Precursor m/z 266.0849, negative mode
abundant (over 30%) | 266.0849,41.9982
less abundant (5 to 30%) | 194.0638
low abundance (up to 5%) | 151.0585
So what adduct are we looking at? [M-H]-
Molecular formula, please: C13H17NO3S
Loss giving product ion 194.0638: C3H4O2
Which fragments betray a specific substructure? 41.9982 = cyanate
SMILES: C1CCCc2sc(C(=O)NCCC(=O)O)cc2C1
MS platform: Orbitrap ID-X, MSn scans merged into one pseudo-MS2
Energy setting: stepped or merged NCE 20/30/40/60
